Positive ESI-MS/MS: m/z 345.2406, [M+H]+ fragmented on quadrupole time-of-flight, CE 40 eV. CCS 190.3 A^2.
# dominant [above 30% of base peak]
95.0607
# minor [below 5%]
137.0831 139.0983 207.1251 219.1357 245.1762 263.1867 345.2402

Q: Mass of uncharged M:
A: 344.2325
Q: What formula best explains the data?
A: C18H28N6O
Q: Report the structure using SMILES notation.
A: CC(C)C1OCCCC1Nc1ccnc(N(C)Cc2nccn2C)n1
